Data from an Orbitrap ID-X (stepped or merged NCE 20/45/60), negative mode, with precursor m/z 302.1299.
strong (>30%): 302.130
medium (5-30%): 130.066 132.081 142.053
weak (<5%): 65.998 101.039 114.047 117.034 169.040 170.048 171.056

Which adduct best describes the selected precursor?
[M-H]-
Give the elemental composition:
C19H17N3O
Annotate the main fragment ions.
171.056 C10H7N2O-, 170.048 C10H6N2O-, 142.053 C9H6N2-, 132.081 C9H10N-, 130.066 C9H8N-, 114.047 C9H6-
Which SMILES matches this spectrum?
CC1CN(C(=O)c2cn[nH]c2-c2ccccc2)c2ccccc21
